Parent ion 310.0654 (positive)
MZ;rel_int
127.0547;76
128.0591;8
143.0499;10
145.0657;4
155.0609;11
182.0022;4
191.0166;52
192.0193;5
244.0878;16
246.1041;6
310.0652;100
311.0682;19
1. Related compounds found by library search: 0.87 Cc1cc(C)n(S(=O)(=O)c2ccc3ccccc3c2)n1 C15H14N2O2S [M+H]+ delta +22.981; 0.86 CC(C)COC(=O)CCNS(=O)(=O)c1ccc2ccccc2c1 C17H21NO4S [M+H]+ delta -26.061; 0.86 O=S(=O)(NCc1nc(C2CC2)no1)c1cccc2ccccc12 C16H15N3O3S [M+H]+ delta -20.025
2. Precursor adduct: [M+H]+
3. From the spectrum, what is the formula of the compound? C16H11N3O2S
4. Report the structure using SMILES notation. c1(S(=O)(=O)Nc2ncccc2C#N)cccc2ccccc12
5. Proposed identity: N-(3-cyanopyridin-2-yl)naphthalene-1-sulfonamide
6. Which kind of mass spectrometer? Bruker timsTOF Pro 2
7. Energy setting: 20 eV
8. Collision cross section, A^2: 166.4
